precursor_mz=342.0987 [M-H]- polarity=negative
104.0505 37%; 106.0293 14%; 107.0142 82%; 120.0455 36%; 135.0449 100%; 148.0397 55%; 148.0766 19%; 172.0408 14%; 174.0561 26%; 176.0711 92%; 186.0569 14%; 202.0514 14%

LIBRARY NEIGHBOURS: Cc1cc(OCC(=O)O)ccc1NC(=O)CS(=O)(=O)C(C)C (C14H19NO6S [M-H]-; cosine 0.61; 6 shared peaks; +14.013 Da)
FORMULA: C18H17NO6
GROUPS: carboxylic acid, amide, benzene ring, pyrrolidine, furan
SMILES: O=C(O)c1coc(C(=O)N2CCCC2c2ccc3c(c2)OCCO3)c1
INSTRUMENT: Bruker timsTOF Pro 2
COLLISION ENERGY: 60 eV
CCS: 177.9
